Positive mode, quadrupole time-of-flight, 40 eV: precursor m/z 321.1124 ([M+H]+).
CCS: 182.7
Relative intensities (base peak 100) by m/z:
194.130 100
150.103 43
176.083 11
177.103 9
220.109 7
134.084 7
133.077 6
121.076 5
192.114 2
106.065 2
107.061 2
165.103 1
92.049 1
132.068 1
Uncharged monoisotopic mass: 320.1040
Formula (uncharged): C15H17ClN4O2
Assign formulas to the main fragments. 194.130 C10H16N3O+; 176.083 C9H10N3O+; 150.103 C8H12N3+
What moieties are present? amide; pyridine; morpholine; aryl chloride
Resolved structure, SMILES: O=C(NCc1ccc(N2CCOCC2)nc1)c1cc(Cl)c[nH]1
